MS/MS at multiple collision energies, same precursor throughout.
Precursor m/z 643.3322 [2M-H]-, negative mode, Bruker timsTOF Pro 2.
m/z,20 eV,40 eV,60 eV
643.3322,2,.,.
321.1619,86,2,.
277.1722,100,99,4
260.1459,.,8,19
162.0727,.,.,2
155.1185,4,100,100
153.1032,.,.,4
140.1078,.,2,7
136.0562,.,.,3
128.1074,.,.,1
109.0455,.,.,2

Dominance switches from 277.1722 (C16H22FN2O-) to 155.1185 (C8H15N2O-) across the collision energy range.
Question: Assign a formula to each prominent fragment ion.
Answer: 321.1619 C17H22FN2O3-; 277.1722 C16H22FN2O-; 260.1459 C16H19FNO-; 155.1185 C8H15N2O-
Question: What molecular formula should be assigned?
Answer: C17H23FN2O3
Question: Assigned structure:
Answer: CCC(CC)(C(=O)O)C(=O)N1CC(N)C(c2cccc(F)c2)C1
Question: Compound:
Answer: rac-2-[(3R,4S)-3-amino-4-(3-fluorophenyl)pyrrolidine-1-carbonyl]-2-ethylbutanoic acid
